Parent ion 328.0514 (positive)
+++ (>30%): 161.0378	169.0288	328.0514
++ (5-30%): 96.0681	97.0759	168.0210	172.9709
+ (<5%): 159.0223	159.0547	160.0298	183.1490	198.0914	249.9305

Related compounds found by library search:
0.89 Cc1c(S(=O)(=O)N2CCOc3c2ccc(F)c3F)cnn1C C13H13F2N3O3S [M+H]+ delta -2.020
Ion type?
[M+H]+
Candidate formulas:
C13H14ClN3O3S (-1.0 ppm), C7H13ClF3N3O6 (-1.1 ppm), C8H14ClF4N3O2S (+3.0 ppm), C10H9N5O8 (-3.0 ppm); 48 CHNOPSFCl formulas within 5 ppm
Neutral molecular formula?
C13H14ClN3O3S
Annotate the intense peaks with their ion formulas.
168.0210 C8H7ClNO+, 161.0378 C5H9N2O2S+, 97.0759 C5H9N2+, 96.0681 C5H8N2+
Identify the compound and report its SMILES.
Cc1n[nH]c(C)c1S(=O)(=O)N1CCOc2ccc(Cl)cc21
Instrument:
Orbitrap ID-X
CE:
20% (normalized)
